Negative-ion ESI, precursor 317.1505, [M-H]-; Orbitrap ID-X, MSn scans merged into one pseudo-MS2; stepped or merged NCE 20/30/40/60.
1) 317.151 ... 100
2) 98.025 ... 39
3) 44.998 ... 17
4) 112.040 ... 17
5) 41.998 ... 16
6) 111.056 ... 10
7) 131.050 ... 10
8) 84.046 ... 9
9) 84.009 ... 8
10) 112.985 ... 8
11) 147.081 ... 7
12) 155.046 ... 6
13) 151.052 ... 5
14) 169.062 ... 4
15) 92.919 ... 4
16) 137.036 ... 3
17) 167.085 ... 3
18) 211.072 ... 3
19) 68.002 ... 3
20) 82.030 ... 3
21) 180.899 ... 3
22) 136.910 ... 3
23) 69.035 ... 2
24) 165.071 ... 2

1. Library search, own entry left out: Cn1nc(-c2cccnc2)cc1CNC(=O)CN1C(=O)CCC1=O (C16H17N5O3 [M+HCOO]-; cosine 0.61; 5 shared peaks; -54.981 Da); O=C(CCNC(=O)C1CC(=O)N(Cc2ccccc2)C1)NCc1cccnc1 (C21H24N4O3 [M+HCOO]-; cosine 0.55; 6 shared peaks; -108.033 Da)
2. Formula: C17H22N2O4
3. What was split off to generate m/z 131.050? C8H14N2O3
4. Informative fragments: 41.998 = cyanate
5. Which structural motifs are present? amide, imide, alcohol, benzene ring
6. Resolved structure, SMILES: CC(O)(CCc1ccccc1)CNC(=O)CN1C(=O)CCC1=O
